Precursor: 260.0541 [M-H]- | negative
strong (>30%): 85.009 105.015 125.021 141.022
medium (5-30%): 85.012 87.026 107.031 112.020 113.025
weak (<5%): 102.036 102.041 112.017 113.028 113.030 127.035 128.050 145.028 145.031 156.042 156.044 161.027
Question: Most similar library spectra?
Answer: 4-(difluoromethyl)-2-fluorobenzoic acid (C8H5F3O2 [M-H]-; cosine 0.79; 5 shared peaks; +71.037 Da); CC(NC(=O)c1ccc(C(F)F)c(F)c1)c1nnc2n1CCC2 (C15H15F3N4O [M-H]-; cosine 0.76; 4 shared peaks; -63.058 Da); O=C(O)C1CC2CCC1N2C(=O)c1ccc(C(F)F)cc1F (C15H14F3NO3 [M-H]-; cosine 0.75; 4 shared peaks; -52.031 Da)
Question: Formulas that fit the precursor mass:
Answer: C11H10F3NO3 (+0.4 ppm), C7H12N5O4P (-5.0 ppm), C7H17FNO4PS (+5.3 ppm), C9H9F6NO (+9.7 ppm); 29 CHNOPSFCl formulas within 10 ppm
Question: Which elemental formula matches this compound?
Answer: C11H10F3NO3
Question: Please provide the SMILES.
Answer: CC(NC(=O)c1cc(C(F)F)ccc1F)C(=O)O
Question: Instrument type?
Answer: Bruker timsTOF Pro 2
Question: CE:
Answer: 60 eV
Question: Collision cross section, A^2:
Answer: 157.9
